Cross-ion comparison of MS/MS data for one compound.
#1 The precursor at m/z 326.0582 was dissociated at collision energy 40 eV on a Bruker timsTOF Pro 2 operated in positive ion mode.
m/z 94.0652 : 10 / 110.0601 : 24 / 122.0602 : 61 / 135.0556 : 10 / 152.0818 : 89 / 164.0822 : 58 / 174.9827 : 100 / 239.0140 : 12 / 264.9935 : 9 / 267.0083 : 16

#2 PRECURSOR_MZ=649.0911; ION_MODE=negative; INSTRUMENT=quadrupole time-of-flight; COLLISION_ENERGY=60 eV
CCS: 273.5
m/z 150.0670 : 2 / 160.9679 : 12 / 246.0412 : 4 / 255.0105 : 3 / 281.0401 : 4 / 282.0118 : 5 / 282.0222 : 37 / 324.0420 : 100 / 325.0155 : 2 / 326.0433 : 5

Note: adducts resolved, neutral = 325.0509 from 326.0582 as [M+H]+; 325.0492 from 649.0911 as [2M-H]-.
{"formula": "C13H13Cl2N5O", "fragments": "from the [M+H]+ precursor, 174.9827 C6H5Cl2N2+, 164.0822 C8H10N3O+, 152.0818 C7H10N3O+, 135.0556 C7H7N2O+", "smiles": "Nc1nc(O)cc(C2CCN(c3ncc(Cl)cc3Cl)C2)n1"}
